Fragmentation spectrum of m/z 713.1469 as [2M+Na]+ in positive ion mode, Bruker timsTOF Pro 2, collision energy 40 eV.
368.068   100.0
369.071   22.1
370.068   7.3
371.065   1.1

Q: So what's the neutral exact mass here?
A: 345.0783
Q: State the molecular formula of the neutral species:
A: C16H15N3O4S
